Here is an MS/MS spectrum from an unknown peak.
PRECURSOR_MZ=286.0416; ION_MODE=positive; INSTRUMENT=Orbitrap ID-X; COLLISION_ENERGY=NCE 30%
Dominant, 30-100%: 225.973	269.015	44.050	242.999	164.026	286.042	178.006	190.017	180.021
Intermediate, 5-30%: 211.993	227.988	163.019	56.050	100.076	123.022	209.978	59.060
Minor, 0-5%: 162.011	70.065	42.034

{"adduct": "[M+H]+", "formula": "C11H12ClN3O2S", "smiles": "Clc1ccc(S(=O)(=O)NCCN)c2cnccc12"}
